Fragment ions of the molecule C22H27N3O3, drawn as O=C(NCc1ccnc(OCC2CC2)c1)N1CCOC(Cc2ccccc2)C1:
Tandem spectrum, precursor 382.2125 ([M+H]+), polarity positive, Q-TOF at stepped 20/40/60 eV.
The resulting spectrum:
74.060:20 91.054:251 115.055:30 117.070:139 133.040:43 151.051:240 178.123:418 205.098:39 328.167:999 382.214:412
